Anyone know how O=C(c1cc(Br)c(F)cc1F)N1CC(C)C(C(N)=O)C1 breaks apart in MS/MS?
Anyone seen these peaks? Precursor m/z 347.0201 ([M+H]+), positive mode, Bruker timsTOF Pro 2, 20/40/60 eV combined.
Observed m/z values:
**major** 218.926 [C7H2BrF2O+]
**moderate** 112.013 [C6H2F2+] / 190.931 [C6H2BrF2+] / 329.994 [C13H11BrF2NO2+] / 347.021 [C13H14BrF2N2O2+]
**minor** 138.056 [C7H8NO2+] / 301.999 [C12H11BrF2NO+]
